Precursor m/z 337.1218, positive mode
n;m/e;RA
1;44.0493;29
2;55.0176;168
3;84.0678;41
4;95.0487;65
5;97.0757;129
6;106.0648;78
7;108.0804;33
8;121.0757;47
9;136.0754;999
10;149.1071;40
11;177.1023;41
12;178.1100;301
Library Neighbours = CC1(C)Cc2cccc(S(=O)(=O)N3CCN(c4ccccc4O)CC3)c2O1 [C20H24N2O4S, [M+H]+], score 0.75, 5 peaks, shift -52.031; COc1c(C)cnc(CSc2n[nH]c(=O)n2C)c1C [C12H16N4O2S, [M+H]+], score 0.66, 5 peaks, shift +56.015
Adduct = [M+H]+
Neutral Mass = 336.1144
Candidate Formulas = C16H20N2O4S (+0.4 ppm), C11H21ClN6O2S (+3.0 ppm), C9H14F6N6O (+3.6 ppm); 41 CHNOPSFCl formulas within 5 ppm
Formula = C16H20N2O4S
Fragments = 178.1100 C10H14N2O+, 136.0754 C8H10NO+, 55.0176 C3H3O+
Smiles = O=S(=O)(c1ccccc1)N1CCN(CC(O)c2ccco2)CC1
Instrument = Orbitrap ID-X
Collision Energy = NCE 60
